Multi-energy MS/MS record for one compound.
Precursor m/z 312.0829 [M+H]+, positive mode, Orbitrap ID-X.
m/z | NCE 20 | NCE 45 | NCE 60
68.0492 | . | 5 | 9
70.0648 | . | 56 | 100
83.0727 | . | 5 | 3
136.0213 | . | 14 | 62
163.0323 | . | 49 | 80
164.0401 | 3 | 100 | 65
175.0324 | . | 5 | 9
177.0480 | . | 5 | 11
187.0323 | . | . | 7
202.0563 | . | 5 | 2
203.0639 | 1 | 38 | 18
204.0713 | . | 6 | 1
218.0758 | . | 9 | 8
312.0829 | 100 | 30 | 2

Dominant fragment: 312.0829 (C13H18N3O2S2+) at low energy, 70.0648 (C4H8N+) at high energy.
- Fragmentation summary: 203.0639 C11H11N2S+, 177.0480 C9H9N2S+, 164.0401 C8H8N2S+, 163.0323 C8H7N2S+, 136.0213 C7H6NS+, 70.0648 C4H8N+
- Give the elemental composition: C13H17N3O2S2
- Candidate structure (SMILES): CN(C1CCN(c2nc3ccccc3s2)C1)S(C)(=O)=O
